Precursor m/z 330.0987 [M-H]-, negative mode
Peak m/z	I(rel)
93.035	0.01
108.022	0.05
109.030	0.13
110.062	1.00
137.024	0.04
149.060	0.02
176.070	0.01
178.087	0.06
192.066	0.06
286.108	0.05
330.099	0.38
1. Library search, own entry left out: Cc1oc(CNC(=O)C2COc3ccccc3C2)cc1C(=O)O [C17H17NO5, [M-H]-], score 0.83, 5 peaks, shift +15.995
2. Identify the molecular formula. C17H17NO6
3. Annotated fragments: 286.108 C16H16NO4-, 192.066 C10H10NO3-, 178.087 C10H12NO2-, 110.062 C6H8NO-, 109.030 C6H5O2-
4. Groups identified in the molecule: carboxylic acid, amide, benzene ring, furan
5. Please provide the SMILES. Cc1oc(CNC(=O)C2Oc3ccccc3OC2C)cc1C(=O)O
6. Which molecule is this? 2-methyl-5-{[(3-methyl-2,3-dihydro-1,4-benzodioxin-2-yl)formamido]methyl}furan-3-carboxylic acid
7. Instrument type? Bruker timsTOF Pro 2
8. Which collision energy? 20 eV
9. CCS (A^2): 189.4
